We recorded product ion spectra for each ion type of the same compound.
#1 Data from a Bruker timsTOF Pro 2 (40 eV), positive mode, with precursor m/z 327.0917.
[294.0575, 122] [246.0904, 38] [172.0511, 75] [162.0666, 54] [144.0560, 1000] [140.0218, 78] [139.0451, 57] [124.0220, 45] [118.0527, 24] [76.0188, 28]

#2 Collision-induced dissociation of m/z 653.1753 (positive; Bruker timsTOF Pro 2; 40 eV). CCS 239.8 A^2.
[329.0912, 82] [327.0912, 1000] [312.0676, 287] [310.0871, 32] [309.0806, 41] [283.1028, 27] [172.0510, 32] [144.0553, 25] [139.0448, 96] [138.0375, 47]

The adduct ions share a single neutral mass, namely 326.0844 from 327.0917 as [M+H]+; 326.0840 from 653.1753 as [2M+H]+.
FORMULA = C16H14N4O2S
FRAGMENTS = from the [M+H]+ precursor, 294.0575 C15H10N4OS+; 172.0511 C9H6N3O+; 144.0560 C8H6N3+; 139.0451 C7H9NS+; 124.0220 C6H6NS+
SMILES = CS(=O)c1ccc(NC(=O)c2cc(-n3cccn3)ccn2)cc1
NAME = N-(4-methanesulfinylphenyl)-4-(1H-pyrazol-1-yl)pyridine-2-carboxamide
